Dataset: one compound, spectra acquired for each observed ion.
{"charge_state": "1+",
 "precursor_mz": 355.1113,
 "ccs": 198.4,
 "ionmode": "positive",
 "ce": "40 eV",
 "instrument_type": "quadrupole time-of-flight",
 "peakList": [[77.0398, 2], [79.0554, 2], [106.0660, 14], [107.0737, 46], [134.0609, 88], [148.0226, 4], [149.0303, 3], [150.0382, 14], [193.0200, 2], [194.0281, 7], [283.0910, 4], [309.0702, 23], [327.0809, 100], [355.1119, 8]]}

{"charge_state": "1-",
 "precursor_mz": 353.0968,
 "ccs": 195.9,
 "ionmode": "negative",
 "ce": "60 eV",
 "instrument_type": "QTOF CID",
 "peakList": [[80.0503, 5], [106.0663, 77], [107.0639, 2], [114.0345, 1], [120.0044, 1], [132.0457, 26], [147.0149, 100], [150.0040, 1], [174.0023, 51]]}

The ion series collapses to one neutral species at 354.1040 from 355.1113 as [M+H]+; 354.1041 from 353.0968 as [M-H]-.
{"formula": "C19H18N2O3S", "fragments": "from the [M+H]+ precursor, 327.0809 C17H15N2O3S+; 309.0702 C17H13N2O2S+; 134.0609 C8H8NO+; 107.0737 C7H9N+; 106.0660 C7H8N+", "smiles": "c1nc(C)ccc1CC(=O)Nc1ccc2sc(C(=O)OCC)cc2c1"}
